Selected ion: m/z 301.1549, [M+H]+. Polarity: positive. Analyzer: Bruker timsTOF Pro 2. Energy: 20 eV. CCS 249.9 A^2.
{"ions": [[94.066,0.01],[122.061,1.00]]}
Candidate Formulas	C17H20N2O3 (+0.8 ppm), C11H26Cl2N4O (-2.5 ppm), C9H24N4O5S (+2.9 ppm), C13H24F3O2P (+3.4 ppm), C12H20F4N2O2 (+5.1 ppm); 33 CHNOPSFCl formulas within 10 ppm
Formula	C17H20N2O3
Smiles	CCOC(=O)C(NC(=O)c1[nH]c(C)cc1C)c1ccccc1
Name	ethyl (2R)-2-[(3,5-dimethyl-1H-pyrrol-2-yl)formamido]-2-phenylacetate
